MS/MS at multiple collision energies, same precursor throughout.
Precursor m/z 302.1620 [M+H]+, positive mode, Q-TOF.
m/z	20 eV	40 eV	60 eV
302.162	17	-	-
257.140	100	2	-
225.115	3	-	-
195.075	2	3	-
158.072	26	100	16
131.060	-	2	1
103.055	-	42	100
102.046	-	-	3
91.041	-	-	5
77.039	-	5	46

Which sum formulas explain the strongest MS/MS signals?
257.140 C14H17N4O+; 158.072 C9H8N3+; 77.039 C6H5+
Formula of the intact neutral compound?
C15H19N5O2
Compound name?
(2S,4S)-4-methoxy-1-[(2-phenyl-2H-1,2,3-triazol-4-yl)methyl]pyrrolidine-2-carboxamide
Canonical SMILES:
COC1CC(C(N)=O)N(Cc2cnn(-c3ccccc3)n2)C1
